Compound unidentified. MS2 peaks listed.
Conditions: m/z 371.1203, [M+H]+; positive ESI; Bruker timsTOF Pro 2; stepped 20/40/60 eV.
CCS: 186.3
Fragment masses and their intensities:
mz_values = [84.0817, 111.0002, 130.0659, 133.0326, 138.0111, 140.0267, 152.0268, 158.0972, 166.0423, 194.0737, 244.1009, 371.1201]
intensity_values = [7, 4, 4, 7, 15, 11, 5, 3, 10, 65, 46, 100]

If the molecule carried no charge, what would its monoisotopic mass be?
370.1118
Formula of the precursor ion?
C17H24ClN2O3S+
List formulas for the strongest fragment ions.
244.1009 C11H18NO3S+, 194.0737 C11H13ClN+, 166.0423 C9H9ClN+, 152.0268 C8H7ClN+, 140.0267 C7H7ClN+, 138.0111 C7H5ClN+, 133.0326 C5H9O2S+, 84.0817 C5H10N+
Which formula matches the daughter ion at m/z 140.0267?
C7H7ClN+
Neutral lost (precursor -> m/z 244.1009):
C6H6ClN
Signature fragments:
84.0817 = tetrahydropyridinium (piperidine type)
Formula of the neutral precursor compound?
C17H23ClN2O3S
Anyone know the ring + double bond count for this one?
7
Contained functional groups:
amide, aniline nitrogen, benzene ring, piperidine, aryl chloride
So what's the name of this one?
N-[1-(2-chlorophenyl)piperidin-3-yl]-1,1-dioxo-1lambda6-thiane-4-carboxamide
Elucidated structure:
O=C(NC1CCCN(c2ccccc2Cl)C1)C1CCS(=O)(=O)CC1
